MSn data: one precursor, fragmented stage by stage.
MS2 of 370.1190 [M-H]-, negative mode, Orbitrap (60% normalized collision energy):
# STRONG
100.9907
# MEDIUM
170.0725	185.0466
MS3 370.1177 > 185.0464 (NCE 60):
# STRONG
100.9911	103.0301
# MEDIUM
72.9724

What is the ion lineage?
C17H17ClN7O- -(C8H12ClN3)-> C9H5N4O-
1. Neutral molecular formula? C17H18ClN7O
2. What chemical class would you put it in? Organic acids and derivatives > Carboxylic acids and derivatives > Carboxylic acid derivatives
3. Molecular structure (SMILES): O=C(Nc1cn[nH]c1-c1ccccn1)c1nn(C2CCNCC2)cc1Cl
